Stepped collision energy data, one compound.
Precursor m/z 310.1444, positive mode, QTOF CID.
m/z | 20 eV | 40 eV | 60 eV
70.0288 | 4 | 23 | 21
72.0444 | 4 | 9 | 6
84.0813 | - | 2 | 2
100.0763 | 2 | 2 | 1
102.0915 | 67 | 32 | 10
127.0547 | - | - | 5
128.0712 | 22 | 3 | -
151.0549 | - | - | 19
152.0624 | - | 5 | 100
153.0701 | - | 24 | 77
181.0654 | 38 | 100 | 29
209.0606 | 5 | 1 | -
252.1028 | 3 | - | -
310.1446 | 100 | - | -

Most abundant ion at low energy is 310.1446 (C19H20NO3+); at high energy it is 152.0624 (C12H8+).
Q: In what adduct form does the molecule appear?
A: [M+H]+
Q: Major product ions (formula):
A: 181.0654 C13H9O+; 153.0701 C12H9+; 152.0624 C12H8+; 151.0549 C12H7+; 128.0712 C6H10NO2+; 102.0915 C5H12NO+; 70.0288 C3H4NO+
Q: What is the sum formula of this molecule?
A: C19H19NO3
Q: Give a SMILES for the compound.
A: CC1COCCN1C(=O)Cc1coc2ccc3ccccc3c12
